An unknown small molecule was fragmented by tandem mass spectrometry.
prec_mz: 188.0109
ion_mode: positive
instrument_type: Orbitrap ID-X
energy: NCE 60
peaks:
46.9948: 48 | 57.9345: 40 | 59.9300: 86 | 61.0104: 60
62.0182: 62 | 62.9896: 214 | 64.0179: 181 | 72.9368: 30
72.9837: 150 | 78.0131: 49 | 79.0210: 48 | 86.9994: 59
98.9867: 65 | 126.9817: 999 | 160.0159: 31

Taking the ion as [M+H]+, the neutral mass is 188.0109 - 1.0073 = 187.0036 Da.
5 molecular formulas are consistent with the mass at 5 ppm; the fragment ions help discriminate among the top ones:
C7H6ClNO3 0.0 ppm, 70%
C6H6NO4P +1.0 ppm, 70%
C5H8ClF2NS +1.2 ppm, 18%
Explained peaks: C7H6ClNO3 ties C6H6NO4P. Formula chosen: C7H6ClNO3 (0.0 ppm, RDBE 5).
The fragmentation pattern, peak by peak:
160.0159 C6H7ClNO2+, loss of carbon monoxide (CO)
126.9817 C5H2ClNO+, loss of C2H5O2
98.9867 C4H2ClN+, loss of C3H5O3
So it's COc1ccc(Cl)c(C(=O)O)n1, which fits C7H6ClNO3.
